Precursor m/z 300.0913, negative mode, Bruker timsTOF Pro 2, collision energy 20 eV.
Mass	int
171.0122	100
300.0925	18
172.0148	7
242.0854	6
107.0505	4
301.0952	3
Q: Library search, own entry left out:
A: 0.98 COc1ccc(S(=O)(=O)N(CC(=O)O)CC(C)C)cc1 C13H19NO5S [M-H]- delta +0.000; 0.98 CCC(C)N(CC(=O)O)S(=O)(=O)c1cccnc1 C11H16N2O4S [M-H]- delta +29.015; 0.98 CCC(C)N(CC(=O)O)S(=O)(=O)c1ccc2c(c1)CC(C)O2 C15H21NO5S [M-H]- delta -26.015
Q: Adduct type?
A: [M-H]-
Q: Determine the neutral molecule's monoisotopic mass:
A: 301.0984
Q: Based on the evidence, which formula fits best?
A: C13H19NO5S
Q: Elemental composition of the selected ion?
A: C13H18NO5S-
Q: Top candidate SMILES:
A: COc1cccc(S(=O)(=O)N(CC(=O)O)CC(C)C)c1
